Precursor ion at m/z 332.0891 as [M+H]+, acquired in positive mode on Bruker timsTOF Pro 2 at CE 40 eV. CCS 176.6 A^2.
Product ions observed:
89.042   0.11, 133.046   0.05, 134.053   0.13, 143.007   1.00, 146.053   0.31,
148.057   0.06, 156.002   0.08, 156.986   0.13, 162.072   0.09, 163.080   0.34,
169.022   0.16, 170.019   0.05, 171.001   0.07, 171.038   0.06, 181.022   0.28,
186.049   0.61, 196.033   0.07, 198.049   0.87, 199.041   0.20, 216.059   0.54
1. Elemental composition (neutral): C15H19ClFNO2S
2. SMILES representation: c1(C2OCCC2NC(=O)CSC(C)C)ccc(Cl)c(F)c1
